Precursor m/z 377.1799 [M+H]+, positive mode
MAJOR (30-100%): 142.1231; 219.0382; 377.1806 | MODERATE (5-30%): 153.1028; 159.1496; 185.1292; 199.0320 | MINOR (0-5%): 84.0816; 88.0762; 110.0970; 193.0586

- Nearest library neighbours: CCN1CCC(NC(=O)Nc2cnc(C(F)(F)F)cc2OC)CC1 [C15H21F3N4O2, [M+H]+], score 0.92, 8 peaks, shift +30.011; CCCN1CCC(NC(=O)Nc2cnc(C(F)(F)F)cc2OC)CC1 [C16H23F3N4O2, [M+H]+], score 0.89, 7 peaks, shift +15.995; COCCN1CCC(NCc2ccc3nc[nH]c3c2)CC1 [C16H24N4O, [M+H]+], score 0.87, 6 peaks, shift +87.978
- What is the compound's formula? C16H23F3N4O3
- Fragment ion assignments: 219.0382 C8H6F3N2O2+, 185.1292 C9H17N2O2+, 159.1496 C8H19N2O+, 153.1028 C8H13N2O+, 142.1231 C8H16NO+
- What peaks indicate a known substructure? 84.0816 = tetrahydropyridinium (piperidine type)
- How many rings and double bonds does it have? 6
- What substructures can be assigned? methoxy; tertiary amine; urea; pyridine; piperidine; trifluoromethyl
- Annotation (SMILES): COCCN1CCC(NC(=O)Nc2cnc(C(F)(F)F)cc2OC)CC1
- Instrument: Bruker timsTOF Pro 2
- CE: stepped 20/40/60 eV
- CCS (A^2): 188.9
